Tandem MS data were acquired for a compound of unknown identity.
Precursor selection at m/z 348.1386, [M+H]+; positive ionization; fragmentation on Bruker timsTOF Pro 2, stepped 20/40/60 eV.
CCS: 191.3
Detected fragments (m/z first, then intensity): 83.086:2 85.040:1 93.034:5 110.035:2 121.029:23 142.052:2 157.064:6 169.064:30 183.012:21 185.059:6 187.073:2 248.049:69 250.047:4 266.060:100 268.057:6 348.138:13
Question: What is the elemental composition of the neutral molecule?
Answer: C17H21N3O3S
Question: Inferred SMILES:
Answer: CS(=O)(=O)c1ccc(C(=O)Nc2ccnn2C2CCCCC2)cc1
Question: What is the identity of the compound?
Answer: N-(1-cyclohexyl-1H-pyrazol-5-yl)-4-methanesulfonylbenzamide
